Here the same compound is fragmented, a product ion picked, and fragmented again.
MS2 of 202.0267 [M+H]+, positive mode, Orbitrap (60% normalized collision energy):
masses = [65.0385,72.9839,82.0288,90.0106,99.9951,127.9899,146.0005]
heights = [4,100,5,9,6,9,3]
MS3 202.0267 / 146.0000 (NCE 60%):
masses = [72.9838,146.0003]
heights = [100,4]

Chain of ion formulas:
C8H9ClNO3+, minus C3H4O gives C5H5ClNO2+
1. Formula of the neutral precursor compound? C8H8ClNO3
2. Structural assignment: C(C)Oc1ccc(Cl)c(C(=O)O)n1
3. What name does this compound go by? 3-chloro-6-ethoxypyridine-2-carboxylic acid
